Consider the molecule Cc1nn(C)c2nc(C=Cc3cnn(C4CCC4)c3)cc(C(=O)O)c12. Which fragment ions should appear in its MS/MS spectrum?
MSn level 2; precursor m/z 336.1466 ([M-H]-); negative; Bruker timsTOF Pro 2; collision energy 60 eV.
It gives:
Ion m/z = 91.030 92.051 117.046 167.061 168.057 180.056 192.057 194.073 195.067 195.079 222.080 249.103
Rel. Int. = 67 35 67 96 55 57 100 38 58 52 53 35
CCS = 199.4
